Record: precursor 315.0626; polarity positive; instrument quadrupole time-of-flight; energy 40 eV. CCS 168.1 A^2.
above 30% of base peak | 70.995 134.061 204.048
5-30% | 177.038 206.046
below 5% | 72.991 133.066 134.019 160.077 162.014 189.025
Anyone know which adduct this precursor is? [M+H]+. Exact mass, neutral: 314.0548. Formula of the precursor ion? C16H15N2OS2+. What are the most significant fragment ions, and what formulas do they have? 204.048 C11H10NOS+; 189.025 C10H7NOS+. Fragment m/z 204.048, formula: C11H10NOS+. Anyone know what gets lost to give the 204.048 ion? C5H5NS. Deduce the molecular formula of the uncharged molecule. C16H14N2OS2. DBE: 11. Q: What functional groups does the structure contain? methoxy, thioether, benzene ring, pyridine, thiazole. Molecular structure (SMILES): c1cccc(SCc2csc(-c3ccc(OC)cc3)n2)n1. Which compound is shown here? 2-({[2-(4-methoxyphenyl)-1,3-thiazol-4-yl]methyl}sulfanyl)pyridine.
